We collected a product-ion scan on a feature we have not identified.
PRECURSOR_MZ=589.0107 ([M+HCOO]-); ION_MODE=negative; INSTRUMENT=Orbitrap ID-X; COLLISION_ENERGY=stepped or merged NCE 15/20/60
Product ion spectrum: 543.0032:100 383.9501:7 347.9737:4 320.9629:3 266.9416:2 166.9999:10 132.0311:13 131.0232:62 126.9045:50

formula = C18H18ClIN6O4
class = Purine nucleosides
smiles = CNC(=O)C1OC(n2cnc3c(NCc4cccc(I)c4)nc(Cl)nc32)C(O)C1O
name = 2-Cl-IB-Meca
